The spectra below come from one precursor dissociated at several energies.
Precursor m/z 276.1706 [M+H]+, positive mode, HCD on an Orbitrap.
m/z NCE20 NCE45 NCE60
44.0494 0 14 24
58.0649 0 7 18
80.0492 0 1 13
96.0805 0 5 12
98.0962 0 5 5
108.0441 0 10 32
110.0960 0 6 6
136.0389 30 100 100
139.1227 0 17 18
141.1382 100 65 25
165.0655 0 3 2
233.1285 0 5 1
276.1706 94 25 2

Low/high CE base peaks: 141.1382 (C8H17N2+) / 136.0389 (C7H6NO2+).
fragments: 141.1382 C8H17N2+, 139.1227 C8H15N2+, 136.0389 C7H6NO2+, 108.0441 C6H6NO+, 96.0805 C6H10N+, 80.0492 C5H6N+, 58.0649 C3H8N+, 44.0494 C2H6N+
formula: C15H21N3O2
smiles: N1(C)CC2CN(C(=O)Cc3cncc(O)c3)CC2(C)C1
